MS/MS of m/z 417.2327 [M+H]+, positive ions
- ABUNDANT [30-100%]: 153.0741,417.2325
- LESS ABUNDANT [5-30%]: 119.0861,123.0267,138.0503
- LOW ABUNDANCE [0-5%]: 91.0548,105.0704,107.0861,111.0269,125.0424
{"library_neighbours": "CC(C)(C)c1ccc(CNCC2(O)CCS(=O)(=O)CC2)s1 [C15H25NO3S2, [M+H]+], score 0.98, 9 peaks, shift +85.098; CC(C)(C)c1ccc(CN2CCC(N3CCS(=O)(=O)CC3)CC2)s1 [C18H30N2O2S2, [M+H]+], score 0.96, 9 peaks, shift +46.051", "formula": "C22H32N4O2S", "groups": "tertiary amine, piperidine, morpholine, thiophene", "smiles": "CC(C)(C)c1ccc(CN2CCCC(n3ncc(N4CCOCC4)cc3=O)C2)s1", "instrument": "Bruker timsTOF Pro 2", "collision_energy": "stepped 20/40/60 eV", "ccs": "210.4"}
